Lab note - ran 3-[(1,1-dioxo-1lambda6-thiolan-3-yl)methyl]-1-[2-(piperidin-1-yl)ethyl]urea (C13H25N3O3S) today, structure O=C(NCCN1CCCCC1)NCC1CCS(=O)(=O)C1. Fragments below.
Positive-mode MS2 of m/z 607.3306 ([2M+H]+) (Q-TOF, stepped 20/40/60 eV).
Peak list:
129.1381[43] [C7H17N2+] 155.1186[16] [C8H15N2O+] 219.0776[13] 304.1689[100] [C13H26N3O3S+].
